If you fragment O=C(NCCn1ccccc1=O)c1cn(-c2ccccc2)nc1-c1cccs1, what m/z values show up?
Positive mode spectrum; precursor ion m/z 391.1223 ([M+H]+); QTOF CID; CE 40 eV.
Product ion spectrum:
Tall: 253.0438 [C14H9N2OS+]. Medium: 252.0596 [C14H10N3S+], 255.0412, 296.0854 [C16H14N3OS+]. Short: 104.0498 [C7H6N+], 122.0607 [C7H8NO+], 150.0011, 197.0428, 227.0636 [C13H11N2S+], 298.0835.
CCS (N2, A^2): 198.1
